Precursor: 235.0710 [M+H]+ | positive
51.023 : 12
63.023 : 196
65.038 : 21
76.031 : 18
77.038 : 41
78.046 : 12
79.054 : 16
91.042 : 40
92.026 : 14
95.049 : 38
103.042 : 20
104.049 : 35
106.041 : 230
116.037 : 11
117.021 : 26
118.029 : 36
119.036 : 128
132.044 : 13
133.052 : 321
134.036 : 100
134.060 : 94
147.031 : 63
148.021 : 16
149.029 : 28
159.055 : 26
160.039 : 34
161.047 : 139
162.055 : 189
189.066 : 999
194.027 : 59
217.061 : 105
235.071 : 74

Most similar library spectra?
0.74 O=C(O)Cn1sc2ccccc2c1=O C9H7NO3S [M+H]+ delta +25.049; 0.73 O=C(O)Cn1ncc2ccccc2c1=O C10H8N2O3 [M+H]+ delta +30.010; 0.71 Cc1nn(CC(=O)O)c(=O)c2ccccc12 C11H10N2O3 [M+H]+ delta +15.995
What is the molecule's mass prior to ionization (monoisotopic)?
234.0641
Molecular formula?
C11H10N2O4
MS2 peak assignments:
217.061 C11H9N2O3+, 189.066 C10H9N2O2+, 77.038 C6H5+
From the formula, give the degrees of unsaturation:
8
Structure, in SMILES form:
c1(=O)c2cc(OC)ccc2cnn1CC(=O)O
Which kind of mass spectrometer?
Orbitrap ID-X, MSn scans merged into one pseudo-MS2
Which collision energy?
stepped or merged NCE 15/20/40/60
